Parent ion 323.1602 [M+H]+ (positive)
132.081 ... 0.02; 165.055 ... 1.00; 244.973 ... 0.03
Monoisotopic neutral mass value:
322.1529
Formulas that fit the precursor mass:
C16H22N2O5 (+0.2 ppm), C14H24F2N2O2S (+0.8 ppm), C11H23ClN6O3 (+2.8 ppm), C19H21F3O (-4.7 ppm); 20 CHNOPSFCl formulas within 5 ppm
Formula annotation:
C16H22N2O5
Best-matching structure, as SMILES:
COc1cccc(C(=O)N2CCN(C(C)C(=O)O)CC2)c1OC
Instrument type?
Orbitrap ID-X
CE:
30% (normalized)
